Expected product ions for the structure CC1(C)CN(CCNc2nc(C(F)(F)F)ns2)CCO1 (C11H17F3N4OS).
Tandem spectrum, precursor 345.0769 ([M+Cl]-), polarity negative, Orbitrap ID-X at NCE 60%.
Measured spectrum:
Big peaks (> 30 %):
182.1291
Mid-size peaks (5–30 %):
179.9842 [C4HF3N3S-] / 309.0998 [C11H16F3N4OS-] / 180.9920 / 41.0141 / 167.9842 [C3HF3N3S-] / 212.9819 / 57.9752 / 124.0877
Small peaks (≤ 5 %):
182.9719
